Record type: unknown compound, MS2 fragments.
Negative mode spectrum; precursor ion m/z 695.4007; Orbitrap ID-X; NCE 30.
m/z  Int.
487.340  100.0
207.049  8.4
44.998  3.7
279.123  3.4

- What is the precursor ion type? [M+HCOO]-
- Computed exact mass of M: 650.4030
- Give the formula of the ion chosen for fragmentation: C37H59O12-
- Formula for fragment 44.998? CHO2-
- What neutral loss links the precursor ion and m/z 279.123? C22H40O7
- Empirical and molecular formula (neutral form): C36H58O10
- Unsaturation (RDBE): 8
- Chemical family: Lipids and lipid-like molecules > Prenol lipids > Terpene glycosides
- Natural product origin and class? Terpenoids > Triterpenoids
- What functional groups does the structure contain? ester; alcohol; glycoside
- SMILES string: CC1CCC2(C(=O)OC3OC(CO)C(O)C(O)C3O)CCC3(C)C(=CCC4C5(C)CCC(O)C(C)(CO)C5CCC43C)C2C1(C)O
- What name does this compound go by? Pedunculoside
